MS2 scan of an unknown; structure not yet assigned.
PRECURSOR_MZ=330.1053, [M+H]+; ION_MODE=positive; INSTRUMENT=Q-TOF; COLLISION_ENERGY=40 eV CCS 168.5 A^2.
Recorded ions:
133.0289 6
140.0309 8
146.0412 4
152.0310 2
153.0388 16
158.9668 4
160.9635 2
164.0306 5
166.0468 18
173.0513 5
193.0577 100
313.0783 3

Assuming [M+H]+, what neutral mass results? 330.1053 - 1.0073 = 329.0980 Da.
Elemental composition C17H13F2N3O2 (+1.3 ppm, RDBE 12), picked from 62 formulas within 10 ppm.
Explaining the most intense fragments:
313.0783 C17H11F2N2O2+, loss of ammonia (H3N)
193.0577 C10H7F2N2+, loss of C7H7NO2
173.0513 C10H6FN2+, loss of C7H8FNO2
164.0306 C9H4F2N+, loss of C8H10N2O2
133.0289 C8H5O2+, loss of C9H9F2N3
Annotated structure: 2-{[1-(2,4-difluorophenyl)-1H-pyrazol-3-yl]methoxy}benzamide (C17H13F2N3O2), c1cccc(OCc2ccn(-c3ccc(F)cc3F)n2)c1C(N)=O
